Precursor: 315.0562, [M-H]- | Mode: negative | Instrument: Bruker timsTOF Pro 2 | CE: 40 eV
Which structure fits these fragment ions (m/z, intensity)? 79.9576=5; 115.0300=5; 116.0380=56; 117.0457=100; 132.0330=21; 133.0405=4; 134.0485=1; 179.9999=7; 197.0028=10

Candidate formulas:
C14H12N4O3S (+1.5 ppm), C12H14F5O2P (-5.3 ppm), C13H14ClF5O (-5.9 ppm); 78 CHNOPSFCl formulas within 10 ppm
Chemical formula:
C14H12N4O3S
Major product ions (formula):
197.0028 C7H5N2O3S-, 179.9999 C7H4N2O2S-, 133.0405 C7H5N2O-, 117.0457 C7H5N2-, 116.0380 C7H4N2-, 115.0300 C7H3N2-, 79.9576 O3S-
RDBE:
11
Which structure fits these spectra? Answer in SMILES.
NC(=O)c1ccccc1NS(=O)(=O)c1c[nH]c2ncccc12
